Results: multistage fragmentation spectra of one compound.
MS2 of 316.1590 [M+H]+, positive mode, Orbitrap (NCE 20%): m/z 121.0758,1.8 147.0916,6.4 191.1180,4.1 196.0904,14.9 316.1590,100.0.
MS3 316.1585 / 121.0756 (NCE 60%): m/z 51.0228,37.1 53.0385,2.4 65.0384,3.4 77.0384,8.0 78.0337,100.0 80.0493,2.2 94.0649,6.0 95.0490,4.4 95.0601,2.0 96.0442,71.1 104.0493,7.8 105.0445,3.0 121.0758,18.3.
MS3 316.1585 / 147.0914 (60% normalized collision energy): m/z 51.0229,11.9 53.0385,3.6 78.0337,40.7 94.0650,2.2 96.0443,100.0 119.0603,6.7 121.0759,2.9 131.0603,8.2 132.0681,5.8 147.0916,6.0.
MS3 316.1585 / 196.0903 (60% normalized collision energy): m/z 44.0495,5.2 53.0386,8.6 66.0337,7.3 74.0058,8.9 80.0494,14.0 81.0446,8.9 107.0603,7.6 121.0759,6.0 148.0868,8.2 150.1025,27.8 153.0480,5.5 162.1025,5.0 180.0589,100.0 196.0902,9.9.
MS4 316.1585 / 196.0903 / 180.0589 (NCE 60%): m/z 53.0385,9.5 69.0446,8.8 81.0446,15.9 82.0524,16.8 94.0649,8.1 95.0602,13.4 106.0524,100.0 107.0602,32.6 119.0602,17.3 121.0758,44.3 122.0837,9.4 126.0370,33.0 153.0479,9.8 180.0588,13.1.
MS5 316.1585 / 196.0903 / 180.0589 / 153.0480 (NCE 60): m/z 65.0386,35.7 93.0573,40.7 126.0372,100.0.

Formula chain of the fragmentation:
C16H22N5S+, minus C9H13N3S gives C7H9N2+
C16H22N5S+, minus C7H11N3S gives C9H11N2+
C16H22N5S+, minus C7H8N2 gives C9H14N3S+, minus CH4 gives C8H10N3S+, minus CHN gives C7H9N2S+
Formula	C16H21N5S
Smiles	CSc1nc(C)c(C)c(N2CCN(c3ccccn3)CC2)n1
